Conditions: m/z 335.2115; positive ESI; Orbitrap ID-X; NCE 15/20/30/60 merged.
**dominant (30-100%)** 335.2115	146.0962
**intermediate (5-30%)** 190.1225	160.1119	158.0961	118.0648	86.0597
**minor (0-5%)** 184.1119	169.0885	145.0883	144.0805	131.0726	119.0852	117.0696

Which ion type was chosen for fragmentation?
[M+H]+
Calc. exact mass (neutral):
334.2045
Elemental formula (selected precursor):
C22H27N2O+
Which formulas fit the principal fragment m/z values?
160.1119 C11H14N+; 158.0961 C11H12N+; 146.0962 C10H12N+
Annotate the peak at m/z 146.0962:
C10H12N+
Mass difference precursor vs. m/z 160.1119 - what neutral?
C11H13NO
So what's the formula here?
C22H26N2O
What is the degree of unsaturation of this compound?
11
List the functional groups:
alcohol, tertiary amine, benzene ring, indole
Name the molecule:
1-(3,4-dihydro-2(1H)-isoquinolinyl)-3-(2,3-dimethyl-1H-indol-1-yl)-2-propanol
SMILES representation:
Cc1c(C)n(CC(O)CN2CCc3ccccc3C2)c2ccccc12
